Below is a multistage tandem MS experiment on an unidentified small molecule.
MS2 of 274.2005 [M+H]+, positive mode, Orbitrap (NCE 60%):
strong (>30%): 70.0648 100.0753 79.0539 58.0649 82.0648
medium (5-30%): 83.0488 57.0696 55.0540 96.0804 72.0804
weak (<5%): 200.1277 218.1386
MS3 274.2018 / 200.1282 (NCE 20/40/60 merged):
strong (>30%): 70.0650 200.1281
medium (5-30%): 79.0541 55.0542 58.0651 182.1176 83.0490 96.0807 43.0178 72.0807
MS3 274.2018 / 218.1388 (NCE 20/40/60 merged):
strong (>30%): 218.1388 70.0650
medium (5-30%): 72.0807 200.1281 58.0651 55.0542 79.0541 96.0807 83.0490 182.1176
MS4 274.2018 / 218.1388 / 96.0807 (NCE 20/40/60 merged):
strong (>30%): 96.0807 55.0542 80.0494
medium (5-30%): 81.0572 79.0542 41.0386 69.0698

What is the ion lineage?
C14H28NO4+, minus C4H10O gives C10H18NO3+
C14H28NO4+, minus C4H8 gives C10H20NO4+, minus C4H10O4 gives C6H10N+
1. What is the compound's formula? C14H27NO4
2. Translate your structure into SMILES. CC(C)(C)OC(=O)CC1CC(CCN)OC(C)(C)O1
